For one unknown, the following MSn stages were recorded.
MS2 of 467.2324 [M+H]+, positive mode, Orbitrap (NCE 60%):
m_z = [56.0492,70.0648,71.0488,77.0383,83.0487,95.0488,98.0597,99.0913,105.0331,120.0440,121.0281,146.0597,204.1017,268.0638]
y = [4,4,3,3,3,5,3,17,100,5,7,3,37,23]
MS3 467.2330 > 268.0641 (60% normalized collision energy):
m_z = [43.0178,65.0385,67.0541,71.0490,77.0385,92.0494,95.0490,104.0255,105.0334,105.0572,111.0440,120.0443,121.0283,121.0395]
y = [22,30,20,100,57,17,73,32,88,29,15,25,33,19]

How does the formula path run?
C22H35N4O5S+ -(C10H21N3O)-> C12H14NO4S+
{"formula": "C22H34N4O5S", "smiles": "CCC(C)NC(=O)CN1CCN(C(=O)c2ccc(S(=O)(=O)NCC3CCCO3)cc2)CC1"}
